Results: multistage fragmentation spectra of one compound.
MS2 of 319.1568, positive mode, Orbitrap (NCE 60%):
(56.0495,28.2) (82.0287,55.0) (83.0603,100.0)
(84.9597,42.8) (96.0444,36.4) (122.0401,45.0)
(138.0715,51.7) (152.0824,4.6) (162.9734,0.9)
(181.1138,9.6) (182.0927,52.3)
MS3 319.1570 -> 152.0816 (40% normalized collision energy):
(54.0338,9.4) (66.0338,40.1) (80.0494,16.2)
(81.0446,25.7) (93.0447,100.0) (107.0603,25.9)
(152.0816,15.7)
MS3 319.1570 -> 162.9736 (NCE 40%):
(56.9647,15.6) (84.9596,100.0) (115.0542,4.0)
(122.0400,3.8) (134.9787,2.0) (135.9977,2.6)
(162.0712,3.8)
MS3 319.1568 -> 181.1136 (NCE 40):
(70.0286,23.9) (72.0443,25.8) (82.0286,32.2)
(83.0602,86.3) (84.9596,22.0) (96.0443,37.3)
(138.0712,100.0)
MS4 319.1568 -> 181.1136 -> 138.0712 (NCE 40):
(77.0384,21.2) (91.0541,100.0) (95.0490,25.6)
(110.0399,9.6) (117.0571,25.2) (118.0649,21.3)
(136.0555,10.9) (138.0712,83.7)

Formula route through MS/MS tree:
C16H20FN4O2+ -(C9H10FNO)-> C7H10N3O+
C16H20FN4O2+ -(C6H6N2O2)-> C10H14FN2+ -(C2H5N)-> C8H9FN+
Note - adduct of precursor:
[M+H]+
Composition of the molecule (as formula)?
C16H19FN4O2
Proposed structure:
Cn1c(N2CCN(c3ccccc3F)CC2)cc(=O)n(C)c1=O
